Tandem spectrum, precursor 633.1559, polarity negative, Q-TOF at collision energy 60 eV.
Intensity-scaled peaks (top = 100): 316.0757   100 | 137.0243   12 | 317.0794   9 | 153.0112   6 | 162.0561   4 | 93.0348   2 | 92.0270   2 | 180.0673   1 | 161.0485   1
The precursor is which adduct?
[2M-H]-
Formula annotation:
C17H16ClNO3
Structure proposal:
O=C(c1cccc(O)c1)N1CCOC(c2ccc(Cl)cc2)C1
